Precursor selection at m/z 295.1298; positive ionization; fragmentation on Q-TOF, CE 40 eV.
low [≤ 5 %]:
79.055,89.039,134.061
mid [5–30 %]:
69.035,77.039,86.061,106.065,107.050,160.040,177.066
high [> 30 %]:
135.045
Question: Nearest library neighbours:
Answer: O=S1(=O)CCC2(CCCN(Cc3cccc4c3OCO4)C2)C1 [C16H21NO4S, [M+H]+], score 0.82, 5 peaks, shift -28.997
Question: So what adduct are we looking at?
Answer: [M+H]+
Question: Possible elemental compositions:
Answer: C15H22N2S2 (+0.3 ppm), C14H24ClFOS (+1.6 ppm), C14H18N2O5 (+3.2 ppm), C9H19ClN6O3 (+6.1 ppm), C9H18F4N2O4 (+7.7 ppm); 33 CHNOPSFCl formulas within 10 ppm
Question: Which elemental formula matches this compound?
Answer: C14H18N2O5
Question: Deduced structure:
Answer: COC1COCC1NC(=O)NCc1cccc(C(=O)O)c1
